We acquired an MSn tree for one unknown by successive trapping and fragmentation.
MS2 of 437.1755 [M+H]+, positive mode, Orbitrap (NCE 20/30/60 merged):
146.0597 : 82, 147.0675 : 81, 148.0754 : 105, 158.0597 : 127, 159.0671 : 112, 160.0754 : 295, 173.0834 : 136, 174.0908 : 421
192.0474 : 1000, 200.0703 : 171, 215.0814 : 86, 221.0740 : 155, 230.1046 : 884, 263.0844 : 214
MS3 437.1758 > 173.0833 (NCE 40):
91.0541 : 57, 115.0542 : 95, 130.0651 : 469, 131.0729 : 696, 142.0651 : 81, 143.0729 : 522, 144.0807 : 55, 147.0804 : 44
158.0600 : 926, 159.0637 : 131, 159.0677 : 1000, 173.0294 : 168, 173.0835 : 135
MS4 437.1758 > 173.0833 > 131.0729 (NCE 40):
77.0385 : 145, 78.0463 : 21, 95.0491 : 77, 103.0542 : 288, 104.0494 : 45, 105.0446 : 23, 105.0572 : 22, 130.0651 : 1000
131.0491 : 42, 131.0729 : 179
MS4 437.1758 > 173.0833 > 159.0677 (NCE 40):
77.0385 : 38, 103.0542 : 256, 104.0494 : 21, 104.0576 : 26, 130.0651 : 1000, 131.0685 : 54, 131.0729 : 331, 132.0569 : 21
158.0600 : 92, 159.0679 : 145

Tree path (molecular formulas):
C22H25N6O2S+ -(C11H14N5OS)-> C11H11NO+ -(C2H2O)-> C9H9N+
C22H25N6O2S+ -(C11H14N5OS)-> C11H11NO+ -(CH2)-> C10H9NO+
State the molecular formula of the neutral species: C22H24N6O2S
Give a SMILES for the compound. CCc1ccccc1-n1nnnc1SCC(=O)NCCc1c[nH]c2cc(OC)ccc12
